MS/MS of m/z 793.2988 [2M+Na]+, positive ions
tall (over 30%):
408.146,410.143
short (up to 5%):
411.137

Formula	C21H24ClN3O2
Instrument	Bruker timsTOF Pro 2
Collision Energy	20 eV
Ccs	269.3
